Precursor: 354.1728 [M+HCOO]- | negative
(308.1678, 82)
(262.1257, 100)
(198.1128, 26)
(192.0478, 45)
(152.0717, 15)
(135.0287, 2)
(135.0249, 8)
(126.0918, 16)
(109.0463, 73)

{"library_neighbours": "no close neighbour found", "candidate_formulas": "C17H24FNO3 (+1.9 ppm), C17H27NO2S (-5.3 ppm), C10H21F2N7O2 (+6.8 ppm), C14H28FNO3S (-9.0 ppm); 20 CHNOPSFCl formulas within 10 ppm", "formula": "C17H24FNO3", "groups": "amide; alcohol; benzene ring; aryl fluoride", "smiles": "CCOC1CC(O)(CNC(=O)Cc2cccc(F)c2)C1(C)C", "instrument": "Bruker timsTOF Pro 2", "collision_energy": "20/40/60 eV combined", "ccs": "186.8"}
